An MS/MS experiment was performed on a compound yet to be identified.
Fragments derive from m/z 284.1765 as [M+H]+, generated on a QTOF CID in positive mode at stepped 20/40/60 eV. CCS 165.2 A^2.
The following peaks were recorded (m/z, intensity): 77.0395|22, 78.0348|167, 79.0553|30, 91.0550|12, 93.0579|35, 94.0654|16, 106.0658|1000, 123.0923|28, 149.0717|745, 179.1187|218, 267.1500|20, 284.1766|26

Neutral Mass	283.1685
Precursor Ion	C17H22N3O+
Fragments	179.1187 C10H15N2O+, 149.0717 C8H9N2O+, 106.0658 C7H8N+
Diagnostic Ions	77.0395 = phenyl
Formula	C17H21N3O
Rdbe	9
Groups	amide; primary amine; benzene ring; pyridine
Smiles	CC(C(=O)NCCc1ccccn1)C(N)c1ccccc1
